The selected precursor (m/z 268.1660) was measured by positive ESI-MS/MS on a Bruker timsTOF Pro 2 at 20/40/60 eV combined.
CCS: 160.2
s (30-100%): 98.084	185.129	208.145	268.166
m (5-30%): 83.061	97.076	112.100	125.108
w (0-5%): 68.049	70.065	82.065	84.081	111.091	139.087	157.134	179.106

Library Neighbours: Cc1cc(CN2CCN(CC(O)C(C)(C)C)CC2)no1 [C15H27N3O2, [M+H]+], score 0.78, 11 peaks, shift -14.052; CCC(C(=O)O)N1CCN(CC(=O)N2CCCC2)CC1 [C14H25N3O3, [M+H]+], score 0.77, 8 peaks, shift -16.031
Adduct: [M+H]+
Candidate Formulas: C13H21N3O3 (+1.6 ppm), C12H26ClNO3 (-5.2 ppm), C7H22N7O2P (+5.5 ppm); 10 CHNOPSFCl formulas within 10 ppm
Formula: C13H21N3O3
Fragments: 208.145 C11H18N3O+, 185.129 C9H17N2O2+, 98.084 C5H10N2+
Smiles: COC(=O)C(C)N1CCN(Cc2cc(C)on2)CC1
